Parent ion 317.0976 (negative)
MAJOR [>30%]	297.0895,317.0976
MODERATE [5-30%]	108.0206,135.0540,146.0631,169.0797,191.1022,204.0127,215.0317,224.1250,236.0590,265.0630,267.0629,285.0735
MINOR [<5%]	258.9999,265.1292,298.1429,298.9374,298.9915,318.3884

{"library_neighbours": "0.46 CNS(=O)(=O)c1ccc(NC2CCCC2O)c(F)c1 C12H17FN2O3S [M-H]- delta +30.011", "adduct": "[M-H]-", "candidate_formulas": "C13H19FN2O4S (-0.3 ppm), C16H18F4S (-5.2 ppm), C11H24FO5PS (-5.4 ppm), C12H22F3O2PS (+5.8 ppm); 65 CHNOPSFCl formulas within 10 ppm", "formula": "C13H19FN2O4S", "neutral_losses": "CH4O (methanol) to 285.0735", "smiles": "CNS(=O)(=O)c1ccc(N2CC(OC)CC2CO)c(F)c1", "instrument": "Bruker timsTOF Pro 2", "collision_energy": "stepped 20/40/60 eV", "ccs": "187.7"}
